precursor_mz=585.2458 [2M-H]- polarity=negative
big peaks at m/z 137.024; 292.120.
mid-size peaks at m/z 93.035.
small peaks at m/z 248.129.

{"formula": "C15H19NO5", "smiles": "O=C(O)c1ccc(OCCNC(=O)C2CCOCC2)cc1", "instrument": "Bruker timsTOF Pro 2", "collision_energy": "stepped 20/40/60 eV", "ccs": "236.1"}
